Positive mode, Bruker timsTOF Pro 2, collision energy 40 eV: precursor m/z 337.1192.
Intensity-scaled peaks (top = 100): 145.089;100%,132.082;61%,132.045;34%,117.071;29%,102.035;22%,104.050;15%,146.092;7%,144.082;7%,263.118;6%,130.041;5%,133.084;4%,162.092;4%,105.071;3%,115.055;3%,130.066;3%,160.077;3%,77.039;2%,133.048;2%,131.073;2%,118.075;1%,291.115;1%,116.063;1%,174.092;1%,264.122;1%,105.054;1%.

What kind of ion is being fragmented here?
[M+H]+
So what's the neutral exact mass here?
336.1110
Parent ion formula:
C19H17N2O4+
Annotated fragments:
263.118 C17H15N2O+, 145.089 C10H11N+, 144.082 C10H10N+, 132.082 C9H10N+, 132.045 C8H6NO+, 117.071 C9H9+, 104.050 C7H6N+, 102.035 C7H4N+
The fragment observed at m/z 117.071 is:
C9H9+
Fragment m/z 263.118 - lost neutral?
C2H2O3
Molecular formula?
C19H16N2O4
Unsaturation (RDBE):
13
Contained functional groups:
carboxylic acid; amide; nitrile; benzene ring
Connectivity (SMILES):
N1(C(=O)COc2ccc(C#N)cc2)CCc2ccccc2C1C(=O)O
Compound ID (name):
2-[2-(4-cyanophenoxy)acetyl]-1,2,3,4-tetrahydroisoquinoline-1-carboxylic acid
